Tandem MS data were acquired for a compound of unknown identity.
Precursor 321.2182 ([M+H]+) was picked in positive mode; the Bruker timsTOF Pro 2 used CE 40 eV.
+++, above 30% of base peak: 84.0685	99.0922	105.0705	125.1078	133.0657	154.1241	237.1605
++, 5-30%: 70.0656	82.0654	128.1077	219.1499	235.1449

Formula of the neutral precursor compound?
C18H28N2O3
What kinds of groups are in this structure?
amide; alcohol; tertiary amine; benzene ring; piperazine
Suggested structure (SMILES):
CC(C)(C)C(=O)N1CCN(CC(O)COc2ccccc2)CC1
